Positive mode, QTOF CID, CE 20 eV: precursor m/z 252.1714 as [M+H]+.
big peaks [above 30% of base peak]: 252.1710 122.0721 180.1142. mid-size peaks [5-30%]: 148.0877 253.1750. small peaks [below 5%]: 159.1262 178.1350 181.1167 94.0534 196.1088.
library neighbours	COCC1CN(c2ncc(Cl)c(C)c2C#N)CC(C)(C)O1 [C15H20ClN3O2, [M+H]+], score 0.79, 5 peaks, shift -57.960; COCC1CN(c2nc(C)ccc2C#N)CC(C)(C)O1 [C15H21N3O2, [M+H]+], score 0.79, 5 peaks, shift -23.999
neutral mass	251.1634
formula	C13H21N3O2
fragments	180.1142 C9H14N3O+, 148.0877 C8H10N3+, 122.0721 C6H8N3+
smiles	COCC1CN(Cc2ncccn2)CC(C)(C)O1
